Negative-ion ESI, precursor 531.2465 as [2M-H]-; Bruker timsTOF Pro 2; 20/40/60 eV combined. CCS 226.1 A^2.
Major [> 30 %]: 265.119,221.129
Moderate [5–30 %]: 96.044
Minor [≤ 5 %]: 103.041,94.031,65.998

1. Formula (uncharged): C13H18N2O4
2. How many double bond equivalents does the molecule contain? 6
3. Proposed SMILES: Cc1noc(C)c1C(=O)N1CC(C(=O)O)CCC1C
